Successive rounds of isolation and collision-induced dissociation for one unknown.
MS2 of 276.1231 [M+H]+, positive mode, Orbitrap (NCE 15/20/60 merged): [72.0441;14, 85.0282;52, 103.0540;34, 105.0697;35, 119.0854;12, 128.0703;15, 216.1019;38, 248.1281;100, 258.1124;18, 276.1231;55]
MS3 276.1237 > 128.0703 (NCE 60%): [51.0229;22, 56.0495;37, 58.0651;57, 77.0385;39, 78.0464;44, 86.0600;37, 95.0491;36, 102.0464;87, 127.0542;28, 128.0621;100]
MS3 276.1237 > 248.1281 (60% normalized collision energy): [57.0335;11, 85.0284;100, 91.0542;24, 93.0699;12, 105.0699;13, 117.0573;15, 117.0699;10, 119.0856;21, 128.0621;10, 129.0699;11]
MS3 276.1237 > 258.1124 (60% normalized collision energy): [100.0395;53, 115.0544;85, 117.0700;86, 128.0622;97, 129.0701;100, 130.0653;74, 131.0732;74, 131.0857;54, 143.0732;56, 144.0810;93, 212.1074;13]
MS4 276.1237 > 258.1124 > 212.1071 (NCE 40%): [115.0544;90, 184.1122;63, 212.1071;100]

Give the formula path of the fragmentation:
C15H18NO4+ -(C9H8O2)-> C6H10NO2+
C15H18NO4+ -(CO)-> C14H18NO3+
C15H18NO4+ -(H2O)-> C15H16NO3+ -(CH2O2)-> C14H14NO+
- Elemental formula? C15H17NO4
- Tentative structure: O=C(O)CC1CN(C(=O)C2Cc3ccccc32)CCO1
